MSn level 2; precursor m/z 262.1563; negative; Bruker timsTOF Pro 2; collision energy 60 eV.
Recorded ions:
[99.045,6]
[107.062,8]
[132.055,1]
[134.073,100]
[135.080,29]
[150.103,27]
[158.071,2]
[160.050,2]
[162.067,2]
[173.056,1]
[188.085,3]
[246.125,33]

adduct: [M-H]-
neutral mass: 263.1634
precursor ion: C14H20N3O2-
formula: C14H21N3O2
groups: amide, pyrimidine
smiles: CC(C)(C)c1ncc(NC(=O)C2CCCOC2)cn1
